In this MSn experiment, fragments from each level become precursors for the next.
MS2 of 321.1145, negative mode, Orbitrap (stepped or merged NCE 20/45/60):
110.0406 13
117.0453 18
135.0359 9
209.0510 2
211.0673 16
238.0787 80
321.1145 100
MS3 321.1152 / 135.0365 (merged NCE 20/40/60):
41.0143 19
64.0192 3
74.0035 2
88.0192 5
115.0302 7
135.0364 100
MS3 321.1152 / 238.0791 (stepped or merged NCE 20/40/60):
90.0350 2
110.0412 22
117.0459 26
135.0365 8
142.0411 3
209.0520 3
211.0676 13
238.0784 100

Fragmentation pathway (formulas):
C18H14FN4O-, minus C4H5NO gives C14H9FN3-
{"adduct": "[M-H]-", "formula": "C18H15FN4O", "smiles": "O=C(NC1CC1)c1nc(Nc2ccc(F)cc2)c2ccccc2n1", "name": "N-cyclopropyl-4-[(4-fluorophenyl)amino]quinazoline-2-carboxamide"}
